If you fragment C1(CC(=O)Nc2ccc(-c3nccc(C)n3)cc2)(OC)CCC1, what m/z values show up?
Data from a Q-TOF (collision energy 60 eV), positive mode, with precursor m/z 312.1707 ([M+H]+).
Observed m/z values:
93.0455 6; 119.0612 23; 128.0502 9; 129.0463 16; 145.0404 75;
157.0771 9; 167.0607 7; 169.0752 21; 183.0836 8; 184.0880 27;
186.1038 38; 212.0828 100
Collision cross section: 182.9
